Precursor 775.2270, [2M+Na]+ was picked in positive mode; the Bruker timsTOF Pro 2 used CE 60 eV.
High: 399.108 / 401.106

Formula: C19H21ClN2O4
Precursor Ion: C38H42Cl2N4NaO8+
Fragments: 399.108 C19H21ClN2NaO4+
Smiles: O=C(OCC(=O)N1CCOC2CCCCC21)c1cc2cc(Cl)ccc2[nH]1
Name: 2-(octahydro-2H-1,4-benzoxazin-4-yl)-2-oxoethyl 5-chloro-1H-indole-2-carboxylate
